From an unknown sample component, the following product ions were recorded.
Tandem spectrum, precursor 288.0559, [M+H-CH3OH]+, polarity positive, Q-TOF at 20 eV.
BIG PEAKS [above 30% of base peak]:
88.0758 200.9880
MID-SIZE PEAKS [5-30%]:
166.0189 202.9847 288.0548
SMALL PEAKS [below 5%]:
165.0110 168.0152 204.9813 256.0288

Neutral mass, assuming [M+H-CH3OH]+: 288.0559 + 31.0189 = 319.0748 Da.
Neutral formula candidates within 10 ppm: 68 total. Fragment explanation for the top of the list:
C8H16F2N3O6P +1.1 ppm, 88%
C14H19Cl2NO3 +2.0 ppm, 86%
C11H18N3O4PS -2.3 ppm, 88%
C12H15ClFN3O4 +4.2 ppm, 88%
Fragment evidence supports C14H19Cl2NO3 and C8H16F2N3O6P equally; accepted formula C14H19Cl2NO3 at +2.0 ppm with RDBE 5.
Explaining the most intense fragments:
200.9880 C9H7Cl2O+, loss of C4H9NO
88.0758 C4H10NO+, loss of C9H6Cl2O
Which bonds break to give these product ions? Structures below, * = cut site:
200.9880 *C1c2cc(Cl)cc(Cl)c2CC1O
So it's COC(CN(C)C1c2cc(Cl)cc(Cl)c2CC1O)OC, which fits C14H19Cl2NO3.
